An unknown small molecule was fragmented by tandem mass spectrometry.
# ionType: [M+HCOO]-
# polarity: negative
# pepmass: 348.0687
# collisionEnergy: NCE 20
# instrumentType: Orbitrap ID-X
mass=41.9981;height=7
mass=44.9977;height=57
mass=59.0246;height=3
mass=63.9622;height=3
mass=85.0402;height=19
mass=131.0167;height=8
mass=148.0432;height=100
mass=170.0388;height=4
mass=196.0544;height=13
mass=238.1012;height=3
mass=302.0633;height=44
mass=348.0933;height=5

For [M+HCOO]- the neutral molecule weighs 348.0687 - 44.9982 = 303.0705.
formula_candidates=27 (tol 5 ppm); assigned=C11H17N3O3S2; error=-2.1 ppm; rdbe=5
Annotated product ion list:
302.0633 C11H16N3O3S2-, loss of formic acid from the adduct (CH2O2)
196.0544 C8H10N3OS-, loss of C4H8O4S
170.0388 C6H8N3OS-, loss of C6H10O4S
148.0432 C5H10NO2S-, loss of C7H8N2O3S
131.0167 C5H7O2S-, loss of C7H11N3O3S
85.0402 C3H5N2O-, loss of C9H13NO4S2
41.9981 CNO-, loss of C11H18N2O4S2; cyanate
Pieces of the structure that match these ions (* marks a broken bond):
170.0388 *N(*)C(=O)NCCc1nccs1
148.0432 *N1CCS(=O)(=O)CC1C
131.0167 *CCS(=O)(=O)CC(*)C
Structure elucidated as CC1CS(=O)(=O)CCN1C(=O)NCCc1nccs1; its formula is C11H17N3O3S2.
